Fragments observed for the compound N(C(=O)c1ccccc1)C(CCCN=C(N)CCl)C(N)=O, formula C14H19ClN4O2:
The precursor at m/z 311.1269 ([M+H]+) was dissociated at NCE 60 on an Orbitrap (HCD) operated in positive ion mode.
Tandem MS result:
> 30 % | 105.0333, 70.0649
5–30 % | 147.0683, 98.0599, 95.0490, 72.0806, 71.0490
≤ 5 % | 122.0600, 99.0439, 77.0384, 75.9947, 55.0541
